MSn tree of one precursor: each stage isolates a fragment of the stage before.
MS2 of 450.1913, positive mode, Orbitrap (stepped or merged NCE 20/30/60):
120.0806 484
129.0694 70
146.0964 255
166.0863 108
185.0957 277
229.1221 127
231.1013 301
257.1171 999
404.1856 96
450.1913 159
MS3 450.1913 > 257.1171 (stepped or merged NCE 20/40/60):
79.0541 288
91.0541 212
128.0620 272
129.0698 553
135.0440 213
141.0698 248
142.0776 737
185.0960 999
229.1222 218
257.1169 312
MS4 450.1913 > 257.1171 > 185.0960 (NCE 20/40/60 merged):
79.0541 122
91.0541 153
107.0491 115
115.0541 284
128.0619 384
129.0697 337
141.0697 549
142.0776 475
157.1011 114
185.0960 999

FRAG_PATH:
C26H28NO6+ -(C10H11NO3)-> C16H17O3+ -(C3H4O2)-> C13H13O+
Q: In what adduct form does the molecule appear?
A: [M+H]+
Q: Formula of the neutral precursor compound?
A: C26H27NO6
Q: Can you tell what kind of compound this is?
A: Organic acids and derivatives > Carboxylic acids and derivatives > Amino acids, peptides, and analogues
Q: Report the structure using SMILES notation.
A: Cc1c(OC(C)C(=O)NC(Cc2ccccc2)C(=O)O)ccc2c3c(c(=O)oc12)CCCC3
